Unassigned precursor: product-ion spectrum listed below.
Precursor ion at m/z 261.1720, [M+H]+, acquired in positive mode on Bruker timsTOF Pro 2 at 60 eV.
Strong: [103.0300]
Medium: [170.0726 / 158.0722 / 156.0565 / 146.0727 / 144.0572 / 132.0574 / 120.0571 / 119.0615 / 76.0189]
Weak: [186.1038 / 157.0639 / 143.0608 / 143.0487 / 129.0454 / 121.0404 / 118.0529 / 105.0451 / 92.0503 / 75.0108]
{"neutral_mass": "260.1637", "precursor_ion": "C14H21N4O+", "fragments": "170.0726 C10H8N3+; 156.0565 C9H6N3+; 146.0727 C8H8N3+; 144.0572 C8H6N3+; 120.0571 C6H6N3+; 119.0615 C7H7N2+; 103.0300 C6H3N2+; 76.0189 C5H2N+", "formula": "C14H20N4O", "rdbe": "7", "groups": "methoxy, tertiary amine, aniline nitrogen, nitrile, pyridine, piperazine", "smiles": "COCCN1CCN(c2ccc(C#N)cn2)CC1C"}
